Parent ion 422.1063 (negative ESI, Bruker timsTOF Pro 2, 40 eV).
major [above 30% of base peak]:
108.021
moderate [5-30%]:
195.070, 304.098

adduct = [M-H]-
candidate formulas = C18H22ClN5O3S (+0.9 ppm), C13H23Cl2N9OS (+2.9 ppm), C15H32Cl2NO4PS (-7.3 ppm); 207 CHNOPSFCl formulas within 10 ppm
formula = C18H22ClN5O3S
groups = sulfone; aniline nitrogen; urea; benzene ring; piperazine; pyrazole; aryl chloride
smiles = O=C(Nc1ccnn1C1CCS(=O)(=O)C1)N1CCN(c2cccc(Cl)c2)CC1
